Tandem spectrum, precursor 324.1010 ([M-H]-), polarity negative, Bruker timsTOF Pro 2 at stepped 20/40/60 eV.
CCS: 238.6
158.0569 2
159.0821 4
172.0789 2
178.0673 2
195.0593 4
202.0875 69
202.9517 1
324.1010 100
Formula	C16H20ClNO4
Smiles	CC(CNC(=O)C1(c2ccccc2Cl)CCOCC1)C(=O)O
